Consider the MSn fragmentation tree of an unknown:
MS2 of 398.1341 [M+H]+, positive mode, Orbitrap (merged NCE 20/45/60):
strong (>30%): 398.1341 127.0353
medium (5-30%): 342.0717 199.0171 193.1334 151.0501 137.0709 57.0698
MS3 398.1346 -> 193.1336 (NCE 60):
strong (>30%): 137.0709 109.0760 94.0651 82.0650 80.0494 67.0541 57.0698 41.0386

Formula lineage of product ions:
C18H22F2N3O3S+ -(C7H5F2NO2S)-> C11H17N2O+
1. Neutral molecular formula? C18H21F2N3O3S
2. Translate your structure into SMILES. CC(C)CN1CCn2cc(S(=O)(=O)NCc3ccc(F)cc3F)cc2C1=O
